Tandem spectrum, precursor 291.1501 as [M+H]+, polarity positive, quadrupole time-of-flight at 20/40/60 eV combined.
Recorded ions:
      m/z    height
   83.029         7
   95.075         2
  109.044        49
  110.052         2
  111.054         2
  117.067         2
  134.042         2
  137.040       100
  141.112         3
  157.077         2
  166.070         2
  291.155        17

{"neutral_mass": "290.1431", "precursor_ion": "C16H20FN2O2+", "fragments": "137.040 C8H6FO+, 109.044 C7H6F+", "diagnostic_ions": "109.044 = fluorobenzyl", "formula": "C16H19FN2O2", "rdbe": "8", "groups": "amide; lactam; benzene ring; piperidine; aryl fluoride", "smiles": "Cc1ccc(F)cc1C(=O)N1CCCC2C(=O)N(C)CC21"}
